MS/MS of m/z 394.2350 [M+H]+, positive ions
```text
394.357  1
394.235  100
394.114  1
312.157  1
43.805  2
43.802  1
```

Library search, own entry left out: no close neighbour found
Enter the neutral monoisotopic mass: 393.2277
Candidate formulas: C21H27N7O (0.0 ppm), C17H32FN3O6 (+0.5 ppm), C18H28FN7O2 (-2.9 ppm); 22 CHNOPSFCl formulas within 5 ppm
Which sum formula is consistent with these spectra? C21H27N7O
Any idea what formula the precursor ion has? C21H28N7O+
Which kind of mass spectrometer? Orbitrap ID-X
Energy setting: NCE 20
